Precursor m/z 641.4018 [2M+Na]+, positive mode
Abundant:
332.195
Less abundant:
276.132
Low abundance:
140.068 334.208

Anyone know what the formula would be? C16H27N3O3
Structure, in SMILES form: COC(=O)C(C)(C)NC(=O)c1cc(C(C)C)n(C(C)(C)C)n1
Instrument: Bruker timsTOF Pro 2
Which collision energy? 60 eV
CCS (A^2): 270.0
